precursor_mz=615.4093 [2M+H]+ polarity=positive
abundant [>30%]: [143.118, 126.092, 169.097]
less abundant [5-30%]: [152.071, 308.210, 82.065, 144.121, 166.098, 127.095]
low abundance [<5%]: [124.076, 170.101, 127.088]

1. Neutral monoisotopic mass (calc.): 307.2008
2. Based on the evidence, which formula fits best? C15H25N5O2
3. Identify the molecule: 4-(carbamoylmethyl)-N-[3-(5-methyl-1H-pyrazol-4-yl)propyl]piperidine-1-carboxamide
4. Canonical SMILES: C1(CC(N)=O)CCN(C(=O)NCCCc2cn[nH]c2C)CC1
5. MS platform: Bruker timsTOF Pro 2
6. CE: 60 eV
7. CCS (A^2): 235.4
